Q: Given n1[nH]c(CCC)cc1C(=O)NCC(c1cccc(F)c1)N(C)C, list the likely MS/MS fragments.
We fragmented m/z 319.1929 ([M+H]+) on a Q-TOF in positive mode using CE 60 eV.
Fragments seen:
**Strong** 137.0716 [C7H9N2O+]
**Medium** 108.0322 [C5H4N2O+], 80.0369 [C4H4N2+]
**Weak** 67.0291 [C3H3N2+]
Collision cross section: 181.7
